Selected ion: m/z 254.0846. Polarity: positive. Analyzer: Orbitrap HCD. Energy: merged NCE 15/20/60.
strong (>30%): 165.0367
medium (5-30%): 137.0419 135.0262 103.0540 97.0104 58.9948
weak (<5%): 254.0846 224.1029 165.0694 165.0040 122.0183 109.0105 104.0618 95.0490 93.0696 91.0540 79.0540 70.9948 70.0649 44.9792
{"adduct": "[M+H]+", "formula": "C12H15NO3S", "smiles": "CC(NC(=O)c1csc2c1CCCC2)C(=O)O"}
